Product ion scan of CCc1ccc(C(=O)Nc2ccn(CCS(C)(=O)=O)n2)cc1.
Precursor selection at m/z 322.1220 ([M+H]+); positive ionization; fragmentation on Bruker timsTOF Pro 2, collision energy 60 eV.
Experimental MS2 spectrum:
m/z       int       annotation
77.0388   42        C6H5+
79.0544   39        C6H7+
103.0544  40        C8H7+
105.0703  75        C8H9+
127.0549  9
133.0649  100       C9H9O+
140.0499  20
141.0692  8
154.0662  32
169.0893  28
197.0958  7
224.1191  5         C14H14N3+
Ion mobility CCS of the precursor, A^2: 178.7
